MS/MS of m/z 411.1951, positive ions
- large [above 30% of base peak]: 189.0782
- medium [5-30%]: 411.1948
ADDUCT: [M+H]+
CANDIDATE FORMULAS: C11H30ClF2N8O2P (-1.9 ppm), C21H23FN6O2 (+2.9 ppm), C17H26N6O6 (-8.7 ppm); 117 CHNOPSFCl formulas within 10 ppm
FORMULA: C21H23FN6O2
SMILES: Cc1nn(C)c(-n2cccn2)c1C(=O)N1CCC(NC(=O)c2ccc(F)cc2)CC1
INSTRUMENT: Bruker timsTOF Pro 2
COLLISION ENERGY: 20 eV
CCS: 199.4
